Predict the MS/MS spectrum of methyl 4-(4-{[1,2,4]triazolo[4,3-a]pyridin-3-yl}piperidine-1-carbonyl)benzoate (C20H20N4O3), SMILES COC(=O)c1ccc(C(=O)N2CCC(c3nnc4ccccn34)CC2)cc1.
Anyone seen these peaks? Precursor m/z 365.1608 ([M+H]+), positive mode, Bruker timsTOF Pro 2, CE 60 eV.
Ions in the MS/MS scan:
75.0234:21[C6H3+] 77.0389:16[C6H5+] 93.0451:6 103.0182:65[C7H3O+] 107.0499:6[C7H7O+] 119.0132:26[C7H3O2+] 120.0210:35 120.0561:4[C6H6N3+] 135.0442:100[C8H7O2+] 163.0419:64
CCS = 195.5
